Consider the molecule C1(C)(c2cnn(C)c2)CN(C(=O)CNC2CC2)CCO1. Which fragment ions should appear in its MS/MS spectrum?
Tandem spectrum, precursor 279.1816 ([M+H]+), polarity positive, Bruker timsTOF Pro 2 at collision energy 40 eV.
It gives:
70.067 <178> C4H8N+, 94.066 <193> C6H8N+, 95.061 <239> C5H7N2+, 96.069 <194> C5H8N2+, 100.077 <260> C5H10NO+, 109.077 <398> C6H9N2+, 119.061 <255> C7H7N2+, 121.077 <259> C7H9N2+, 123.093 <315> C7H11N2+, 137.096 <912>, 139.088 <176> C7H11N2O+, 141.104 <198> C7H13N2O+, 150.103 <431> C8H12N3+, 155.119 <331> C8H15N2O+, 181.119 <197>, 182.129 <1000> C9H16N3O+
